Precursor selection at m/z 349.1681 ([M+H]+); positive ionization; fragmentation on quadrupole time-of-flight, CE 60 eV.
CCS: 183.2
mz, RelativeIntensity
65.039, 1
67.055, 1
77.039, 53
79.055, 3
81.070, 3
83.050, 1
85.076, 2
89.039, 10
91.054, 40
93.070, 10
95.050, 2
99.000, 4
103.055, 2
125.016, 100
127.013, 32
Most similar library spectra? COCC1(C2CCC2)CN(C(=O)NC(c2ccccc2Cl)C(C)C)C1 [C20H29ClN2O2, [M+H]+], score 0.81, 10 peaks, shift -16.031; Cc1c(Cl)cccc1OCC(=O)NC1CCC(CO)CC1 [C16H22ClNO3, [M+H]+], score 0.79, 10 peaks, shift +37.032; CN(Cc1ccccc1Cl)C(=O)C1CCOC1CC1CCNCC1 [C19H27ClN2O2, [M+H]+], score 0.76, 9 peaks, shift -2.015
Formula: C19H25ClN2O2
Structure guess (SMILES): O=C(C1CC12CCOCC2)N1CCN(Cc2ccc(Cl)cc2)CC1
